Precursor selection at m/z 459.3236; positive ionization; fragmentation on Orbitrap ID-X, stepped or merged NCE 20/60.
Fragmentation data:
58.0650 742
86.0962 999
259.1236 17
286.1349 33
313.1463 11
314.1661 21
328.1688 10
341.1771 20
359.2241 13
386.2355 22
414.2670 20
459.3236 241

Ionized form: [M+H]+. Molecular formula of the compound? C28H38N6. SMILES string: Cc1cc(NCCCN(C)C)c2ccc3c(ccc4c(NCCCN(C)C)cc(C)nc43)c2n1.
